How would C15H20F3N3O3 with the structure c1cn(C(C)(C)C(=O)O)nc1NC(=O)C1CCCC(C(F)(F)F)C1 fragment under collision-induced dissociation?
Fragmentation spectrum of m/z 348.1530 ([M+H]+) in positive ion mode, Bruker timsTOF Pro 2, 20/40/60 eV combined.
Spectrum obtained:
348.1540|1.00 [C15H21F3N3O3+]
302.1486|0.37 [C14H19F3N3O+]
262.1178|0.17 [C13H16N3O3+]
84.0561|0.15 [C3H6N3+]
284.1379|0.11 [C14H17F3N3+]
124.0876|0.11
244.1066|0.10 [C11H13F3N3+]
131.0675|0.08 [C7H9F2+]
CCS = 183.1
